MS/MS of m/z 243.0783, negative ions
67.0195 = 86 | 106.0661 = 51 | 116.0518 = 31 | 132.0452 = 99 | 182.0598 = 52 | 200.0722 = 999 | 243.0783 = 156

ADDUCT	[M-H]-
CANDIDATE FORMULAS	C8H15F3N2OS (-0.6 ppm), C13H12N2O3 (+3.2 ppm), C10H19ClF2S (-3.4 ppm), C10H16ClF3O (+5.7 ppm), C8H13ClN6O (+6.7 ppm); 22 CHNOPSFCl formulas within 10 ppm
FORMULA	C13H12N2O3
GROUPS	amide, benzene ring, furan
NAME	N-[2-(carbamoylmethyl)phenyl]furan-3-carboxamide
SMILES	c1cocc1C(=O)Nc1ccccc1CC(N)=O
INSTRUMENT	Bruker timsTOF Pro 2
COLLISION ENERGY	stepped 20/40/60 eV
CCS	152.6
